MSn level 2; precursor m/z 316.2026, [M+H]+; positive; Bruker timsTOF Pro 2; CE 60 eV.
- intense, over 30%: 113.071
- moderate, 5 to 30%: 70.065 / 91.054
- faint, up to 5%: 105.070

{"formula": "C18H25N3O2", "groups": "urea, benzene ring", "smiles": "c1ccccc1CC(NC(=O)Nc1nc(C)c(C)o1)C(C)(C)C"}
